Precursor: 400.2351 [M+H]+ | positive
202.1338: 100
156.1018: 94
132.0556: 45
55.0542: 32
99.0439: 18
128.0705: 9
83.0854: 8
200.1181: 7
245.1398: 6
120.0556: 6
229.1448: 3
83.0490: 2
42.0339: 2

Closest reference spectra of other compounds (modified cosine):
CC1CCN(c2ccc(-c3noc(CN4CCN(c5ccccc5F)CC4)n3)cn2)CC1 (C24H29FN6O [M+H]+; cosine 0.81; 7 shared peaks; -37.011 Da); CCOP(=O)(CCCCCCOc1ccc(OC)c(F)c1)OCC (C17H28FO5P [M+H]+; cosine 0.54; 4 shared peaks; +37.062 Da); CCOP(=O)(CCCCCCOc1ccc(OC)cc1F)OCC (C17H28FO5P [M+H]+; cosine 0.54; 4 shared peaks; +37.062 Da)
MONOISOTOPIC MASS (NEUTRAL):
399.2270
Neutral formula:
C21H29N5O3
Assign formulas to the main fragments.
156.1018 C8H14NO2+; 132.0556 C7H6N3+; 55.0542 C4H7+
Assign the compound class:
Organoheterocyclic compounds / Azaspirodecane derivatives
Present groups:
tertiary amine; pyridine; piperidine
Resolved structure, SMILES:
CC1CCCN(c2ccc(-c3noc(CN4CCC5(CC4)OCCO5)n3)cn2)C1
Instrument:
Orbitrap ID-X
Which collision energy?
NCE 60%
